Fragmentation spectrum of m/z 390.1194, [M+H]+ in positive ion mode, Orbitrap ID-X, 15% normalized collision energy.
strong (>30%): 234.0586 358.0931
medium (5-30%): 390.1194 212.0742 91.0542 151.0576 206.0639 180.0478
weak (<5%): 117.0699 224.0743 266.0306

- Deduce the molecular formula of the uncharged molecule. C20H23NO3S2
- Substructures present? ester, amide, methoxy, thioether, benzene ring, thiophene
- Can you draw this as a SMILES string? C(=O)(OC)c1c(NC(=O)C(C)SCc2ccccc2)sc2c1CCCC2
